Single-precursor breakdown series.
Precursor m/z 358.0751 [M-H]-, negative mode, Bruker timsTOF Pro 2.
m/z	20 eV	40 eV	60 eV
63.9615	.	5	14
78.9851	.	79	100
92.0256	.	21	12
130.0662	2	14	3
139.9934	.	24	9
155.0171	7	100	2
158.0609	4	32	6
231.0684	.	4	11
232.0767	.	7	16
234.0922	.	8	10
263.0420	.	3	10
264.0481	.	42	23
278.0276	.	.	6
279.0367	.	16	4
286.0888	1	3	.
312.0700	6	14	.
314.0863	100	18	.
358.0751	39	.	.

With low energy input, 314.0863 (C17H16NO3S-) is the prominent product ion; with high energy input, 78.9851 (CH3O2S-) is.
1. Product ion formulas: 314.0863 C17H16NO3S-; 312.0700 C17H14NO3S-; 234.0922 C16H12NO-; 232.0767 C16H10NO-; 158.0609 C10H8NO-; 155.0171 C7H7O2S-; 139.9934 C6H4O2S-; 130.0662 C9H8N-
2. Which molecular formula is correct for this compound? C18H17NO5S
3. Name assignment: 2-(3-methanesulfonylbenzoyl)-1,2,3,4-tetrahydroisoquinoline-3-carboxylic acid
4. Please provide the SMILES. CS(=O)(=O)c1cccc(C(=O)N2Cc3ccccc3CC2C(=O)O)c1
